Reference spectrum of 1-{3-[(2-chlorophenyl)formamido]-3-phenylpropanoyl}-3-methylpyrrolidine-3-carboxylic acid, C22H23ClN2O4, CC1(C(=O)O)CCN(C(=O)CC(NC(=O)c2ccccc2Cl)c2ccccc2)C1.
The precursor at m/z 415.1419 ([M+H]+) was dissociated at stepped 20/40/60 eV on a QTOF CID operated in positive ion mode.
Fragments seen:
82.065:0.05
84.081:0.44
85.065:0.03
103.054:0.23
111.000:0.10
112.076:0.08
128.071:0.54
130.087:0.47
131.050:0.72
138.995:1.00
156.066:0.51
218.118:0.04
244.053:0.35
260.128:0.18
286.063:0.48
415.142:0.36
CCS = 200.5
